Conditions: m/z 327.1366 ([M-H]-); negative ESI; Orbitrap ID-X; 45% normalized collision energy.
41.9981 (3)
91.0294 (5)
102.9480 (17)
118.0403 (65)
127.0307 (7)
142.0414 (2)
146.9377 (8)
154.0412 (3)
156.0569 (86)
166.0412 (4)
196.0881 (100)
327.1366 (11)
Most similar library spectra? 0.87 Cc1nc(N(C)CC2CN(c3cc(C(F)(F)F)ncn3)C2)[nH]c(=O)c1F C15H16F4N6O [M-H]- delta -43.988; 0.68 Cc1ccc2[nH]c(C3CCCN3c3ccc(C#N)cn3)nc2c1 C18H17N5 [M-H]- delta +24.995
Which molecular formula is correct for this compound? C16H17FN6O
Peak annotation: 166.0412 C10H4N3-; 156.0569 C9H6N3-; 127.0307 C8H3N2-
What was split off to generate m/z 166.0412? C6H12FN3O
Give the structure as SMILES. Cc1nc(N(C)CC2CN(c3ccc(C#N)cn3)C2)[nH]c(=O)c1F
